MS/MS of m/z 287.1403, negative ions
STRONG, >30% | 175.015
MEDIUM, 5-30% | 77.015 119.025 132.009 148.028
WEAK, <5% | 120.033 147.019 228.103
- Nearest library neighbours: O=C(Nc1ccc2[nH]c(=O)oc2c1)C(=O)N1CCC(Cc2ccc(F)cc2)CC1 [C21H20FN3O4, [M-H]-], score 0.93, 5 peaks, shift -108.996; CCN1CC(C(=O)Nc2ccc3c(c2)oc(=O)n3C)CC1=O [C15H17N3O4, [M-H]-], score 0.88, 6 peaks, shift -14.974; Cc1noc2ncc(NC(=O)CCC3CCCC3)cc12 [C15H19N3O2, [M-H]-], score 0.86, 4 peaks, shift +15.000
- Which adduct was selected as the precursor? [M-H]-
- Elemental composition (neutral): C16H20N2O3
- Peak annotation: 175.015 C8H3N2O3-; 148.028 C7H4N2O2-; 132.009 C7H2NO2-; 120.033 C6H4N2O-; 119.025 C6H3N2O-
- Structure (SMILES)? Cn1c(=O)oc2cc(NC(=O)C3CCCCCC3)ccc21
- Which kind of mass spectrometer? Bruker timsTOF Pro 2
- CE: 60 eV
- Collision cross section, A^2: 175.1
